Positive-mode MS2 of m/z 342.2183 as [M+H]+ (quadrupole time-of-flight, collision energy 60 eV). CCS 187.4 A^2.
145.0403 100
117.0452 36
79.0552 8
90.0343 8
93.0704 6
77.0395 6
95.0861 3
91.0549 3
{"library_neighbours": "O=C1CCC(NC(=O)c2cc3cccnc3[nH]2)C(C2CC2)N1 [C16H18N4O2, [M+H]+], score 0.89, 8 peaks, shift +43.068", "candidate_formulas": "C20H27N3O2 (+2.0 ppm), C18H32NO3P (-2.8 ppm), C13H24FN9O (+6.6 ppm), C13H32FN5S2 (+7.9 ppm), C13H32N3O5P (+9.0 ppm); 30 CHNOPSFCl formulas within 10 ppm", "formula": "C20H27N3O2", "fragments": "145.0403 C8H5N2O+; 117.0452 C7H5N2+; 93.0704 C7H9+; 79.0552 C6H7+; 77.0395 C6H5+", "smiles": "C1C(OCC)C2(CCCCC2)C1N(C)C(=O)c1c[nH]c2cccnc12"}
